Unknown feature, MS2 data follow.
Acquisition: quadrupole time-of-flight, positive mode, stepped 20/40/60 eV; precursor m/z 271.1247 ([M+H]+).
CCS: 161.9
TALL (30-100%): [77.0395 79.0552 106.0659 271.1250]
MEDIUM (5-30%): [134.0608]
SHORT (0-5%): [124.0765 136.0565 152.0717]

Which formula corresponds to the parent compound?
C16H15FN2O
SMILES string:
CCc1cccc(C(=O)N2CCc3cc(F)ccc32)n1
